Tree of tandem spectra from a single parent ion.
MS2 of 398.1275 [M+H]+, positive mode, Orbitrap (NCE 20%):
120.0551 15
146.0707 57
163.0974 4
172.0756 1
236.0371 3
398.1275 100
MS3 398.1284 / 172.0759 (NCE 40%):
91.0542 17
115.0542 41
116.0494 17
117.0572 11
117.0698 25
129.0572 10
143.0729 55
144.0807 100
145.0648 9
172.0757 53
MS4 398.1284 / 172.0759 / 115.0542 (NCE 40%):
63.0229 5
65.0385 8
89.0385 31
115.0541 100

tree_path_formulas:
C19H20N5O3S+, minus C8H10N4O2S gives C11H10NO+, minus C2H3NO gives C9H7+
formula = C19H19N5O3S
smiles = CC(NS(=O)(=O)c1cc2c3c(c1)CC(=O)N3CCC2)c1nnc2ccccn12
